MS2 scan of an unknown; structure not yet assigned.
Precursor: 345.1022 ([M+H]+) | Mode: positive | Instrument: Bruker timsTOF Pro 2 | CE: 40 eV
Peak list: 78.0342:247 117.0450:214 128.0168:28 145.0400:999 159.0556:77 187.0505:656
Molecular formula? C16H16N4O3S. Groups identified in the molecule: amide; methoxy; pyridine. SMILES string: COc1cc(CN(C)C(=O)c2c(-c3ccccn3)noc2C)sn1. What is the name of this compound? N-[(3-methoxy-1,2-thiazol-5-yl)methyl]-N,5-dimethyl-3-(pyridin-2-yl)-1,2-oxazole-4-carboxamide.
